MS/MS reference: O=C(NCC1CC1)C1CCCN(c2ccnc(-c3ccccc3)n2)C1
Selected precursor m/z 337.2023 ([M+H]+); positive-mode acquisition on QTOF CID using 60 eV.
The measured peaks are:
Peak m/z | Relative intensity [%] | Annotation
70.029 | 15 | C3H4NO+
80.050 | 13 | C5H6N+
104.050 | 45 | C7H6N+
129.058 | 15 | 
130.065 | 10 | 
155.061 | 91 | C10H7N2+
156.068 | 98 | C10H8N2+
172.087 | 22 | C10H10N3+
173.072 | 28 | C10H9N2O+
183.092 | 16 | C12H11N2+
184.088 | 100 | C11H10N3+
196.088 | 34 | C12H10N3+
198.104 | 46 | C12H12N3+
210.103 | 75 | C13H12N3+
238.134 | 86 | C15H16N3+
283.156 | 10 | C16H19N4O+
CCS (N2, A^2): 188.1
